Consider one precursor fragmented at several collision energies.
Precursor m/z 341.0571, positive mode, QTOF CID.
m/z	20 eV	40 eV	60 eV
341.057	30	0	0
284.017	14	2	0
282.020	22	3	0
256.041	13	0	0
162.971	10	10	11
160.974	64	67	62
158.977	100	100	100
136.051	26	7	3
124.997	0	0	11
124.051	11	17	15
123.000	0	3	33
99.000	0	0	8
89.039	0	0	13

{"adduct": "[M+H]+", "fragments": "158.977 C7H5Cl2+, 136.051 C6H6N3O+, 124.051 C5H6N3O+, 123.000 C7H4Cl+, 89.039 C7H5+", "formula": "C14H14Cl2N4O2", "name": "N'-[(2,4-dichlorophenyl)methyl]-N'-methyl-N-(1-methyl-1H-pyrazol-3-yl)ethanediamide", "smiles": "CN(Cc1ccc(Cl)cc1Cl)C(=O)C(=O)Nc1ccn(C)n1"}
